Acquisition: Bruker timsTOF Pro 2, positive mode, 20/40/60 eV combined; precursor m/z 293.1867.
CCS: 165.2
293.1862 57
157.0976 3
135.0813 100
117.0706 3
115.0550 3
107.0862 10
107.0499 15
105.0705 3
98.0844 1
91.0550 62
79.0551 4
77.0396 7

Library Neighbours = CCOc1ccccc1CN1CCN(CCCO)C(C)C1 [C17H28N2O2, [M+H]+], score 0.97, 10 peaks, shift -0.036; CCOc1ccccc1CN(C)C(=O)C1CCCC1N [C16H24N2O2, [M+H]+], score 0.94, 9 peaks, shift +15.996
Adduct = [M+H]+
Neutral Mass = 292.1787
Candidate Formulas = C9H24N8OS (+0.2 ppm), C16H24N2O3 (+2.5 ppm), C14H29O4P (-3.2 ppm), C14H21FN6 (-6.0 ppm), C10H25N6O2P (+6.0 ppm); 14 CHNOPSFCl formulas within 10 ppm
Formula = C16H24N2O3
Groups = carboxylic acid; tertiary amine; benzene ring; piperazine
Smiles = CCOc1ccccc1CN1CCN(CC(=O)O)C(C)C1
